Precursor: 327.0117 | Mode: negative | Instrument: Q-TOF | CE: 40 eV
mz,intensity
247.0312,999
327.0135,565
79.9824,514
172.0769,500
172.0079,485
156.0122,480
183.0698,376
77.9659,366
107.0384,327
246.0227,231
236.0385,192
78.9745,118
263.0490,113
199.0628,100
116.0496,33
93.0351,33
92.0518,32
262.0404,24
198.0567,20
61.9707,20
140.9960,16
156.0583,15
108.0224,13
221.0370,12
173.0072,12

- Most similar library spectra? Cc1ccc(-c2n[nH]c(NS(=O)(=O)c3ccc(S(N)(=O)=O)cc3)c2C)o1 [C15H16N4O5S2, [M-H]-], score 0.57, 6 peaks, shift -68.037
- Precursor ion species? [M-H]-
- Formula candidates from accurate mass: C12H12N2O5S2 (+0.6 ppm), C18H7F3OS (+6.1 ppm), C10H11F3N2O3S2 (+8.1 ppm), C19H11Cl2F (-9.8 ppm); 116 CHNOPSFCl formulas within 10 ppm
- Formula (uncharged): C12H12N2O5S2
- Groups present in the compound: sulfonamide; benzene ring
- What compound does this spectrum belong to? 4-(4-sulfamoylphenoxy)benzene-1-sulfonamide
- Best-matching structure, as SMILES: NS(=O)(=O)c1ccc(Oc2ccc(S(N)(=O)=O)cc2)cc1
